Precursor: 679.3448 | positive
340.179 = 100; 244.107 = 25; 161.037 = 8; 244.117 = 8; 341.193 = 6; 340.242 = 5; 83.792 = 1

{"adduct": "[2M+H]+", "neutral_mass": "339.1695", "formula": "C18H21N5O2", "fragments": "244.107 C13H14N3O2+", "smiles": "CCc1nccn1C1CCCN(C(=O)c2ccc3[nH]c(=O)[nH]c3c2)C1", "instrument": "Bruker timsTOF Pro 2", "collision_energy": "40 eV", "ccs": "256.1"}
